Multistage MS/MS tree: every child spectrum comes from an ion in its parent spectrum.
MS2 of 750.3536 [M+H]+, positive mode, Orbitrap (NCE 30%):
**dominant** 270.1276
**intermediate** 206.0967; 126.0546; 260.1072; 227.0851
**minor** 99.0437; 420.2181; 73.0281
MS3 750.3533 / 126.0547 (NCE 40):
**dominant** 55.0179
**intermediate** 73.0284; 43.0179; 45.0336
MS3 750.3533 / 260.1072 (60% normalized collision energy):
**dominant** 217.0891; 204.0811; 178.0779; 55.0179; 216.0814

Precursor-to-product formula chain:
C39H52N5O8S+, minus C33H44N4O6S gives C6H8NO2+
C39H52N5O8S+, minus C21H38N4O7S gives C18H14NO+
1. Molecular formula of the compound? C39H51N5O8S
2. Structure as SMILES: O=C(CCCCC1SCC2NC(=O)NC21)NCCOCCOCCOCCOCCC(=O)NCCC(=O)N1Cc2ccccc2C#Cc2ccccc21
3. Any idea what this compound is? DBCO-PEG4-Biotin
